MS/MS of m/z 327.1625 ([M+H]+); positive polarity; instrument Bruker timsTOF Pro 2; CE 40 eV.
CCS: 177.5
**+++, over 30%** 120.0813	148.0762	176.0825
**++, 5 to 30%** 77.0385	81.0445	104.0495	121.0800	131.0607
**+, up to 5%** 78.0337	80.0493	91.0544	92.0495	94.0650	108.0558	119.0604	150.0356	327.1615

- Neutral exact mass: 326.1543
- Composition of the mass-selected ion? C18H20FN4O+
- Main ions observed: 176.0825 C9H10N3O+, 131.0607 C8H7N2+, 104.0495 C7H6N+, 81.0445 C4H5N2+, 77.0385 C6H5+
- Which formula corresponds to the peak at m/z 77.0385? C6H5+
- From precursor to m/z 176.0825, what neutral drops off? C9H10FN
- Diagnostic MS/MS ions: 91.0544 = benzyl/tropylium, 77.0385 = phenyl
- What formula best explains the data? C18H19FN4O
- What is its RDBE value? 11
- Functional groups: amide; aniline nitrogen; benzene ring; pyrrolidine; aryl fluoride
- SMILES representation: O=C(c1ccc(N2CCCC2)nn1)N1CCCc2ccc(F)cc21
